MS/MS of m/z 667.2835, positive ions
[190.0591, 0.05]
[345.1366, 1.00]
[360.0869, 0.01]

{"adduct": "[2M+Na]+", "neutral_mass": "322.1463", "formula": "C15H22N4O2S", "groups": "methoxy; urea; thiophene; pyrazole", "smiles": "CC(c1ccc(C)s1)N(C)C(=O)Nc1cnn(CCOC)c1", "name": "3-[1-(2-methoxyethyl)-1H-pyrazol-4-yl]-1-methyl-1-[1-(5-methylthiophen-2-yl)ethyl]urea", "instrument": "Bruker timsTOF Pro 2", "collision_energy": "40 eV", "ccs": "244.2"}
